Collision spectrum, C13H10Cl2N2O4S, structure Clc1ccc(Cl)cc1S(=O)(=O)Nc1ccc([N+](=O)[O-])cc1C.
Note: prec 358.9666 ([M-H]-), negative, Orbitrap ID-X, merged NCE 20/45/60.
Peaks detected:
# low, up to 5%
77.9651,259.0272,160.9564
# mid, 5 to 30%
151.0512,208.9231,150.0433,45.9931,295.0037
# high, over 30%
358.9647,144.9614
